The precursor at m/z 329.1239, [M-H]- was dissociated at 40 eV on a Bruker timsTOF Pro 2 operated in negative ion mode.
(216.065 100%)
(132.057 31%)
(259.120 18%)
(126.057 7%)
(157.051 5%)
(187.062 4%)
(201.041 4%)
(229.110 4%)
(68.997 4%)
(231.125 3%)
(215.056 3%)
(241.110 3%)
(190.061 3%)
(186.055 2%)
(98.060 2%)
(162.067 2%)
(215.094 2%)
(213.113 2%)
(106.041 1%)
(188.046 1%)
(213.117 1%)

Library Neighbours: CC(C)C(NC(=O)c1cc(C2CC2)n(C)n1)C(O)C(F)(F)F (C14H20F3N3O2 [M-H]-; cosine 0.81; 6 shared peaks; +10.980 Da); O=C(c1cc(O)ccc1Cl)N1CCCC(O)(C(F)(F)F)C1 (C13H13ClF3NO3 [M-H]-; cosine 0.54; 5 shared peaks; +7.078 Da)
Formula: C14H17F3N4O2
Fragments: 259.120 C13H15N4O2-; 229.110 C12H13N4O-; 187.062 C9H7N4O-; 157.051 C8H5N4-; 132.057 C7H6N3-; 126.057 C6H8NO2-; 68.997 CF3-
Smiles: C(C)(C)C(NC(=O)c1cnc2n[nH]c(C)c2c1)C(O)C(F)(F)F
